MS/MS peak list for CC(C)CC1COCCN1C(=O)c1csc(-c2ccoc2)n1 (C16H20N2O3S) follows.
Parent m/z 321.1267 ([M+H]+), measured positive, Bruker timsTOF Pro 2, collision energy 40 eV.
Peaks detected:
106.0294 7 C6H4NO+
122.0069 3 C6H4NS+
150.0013 17 C7H4NOS+
177.0126 19 C8H5N2OS+
177.9964 100 C8H4NO2S+
196.0068 3
221.0386 11 C10H9N2O2S+
CCS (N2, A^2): 174.5
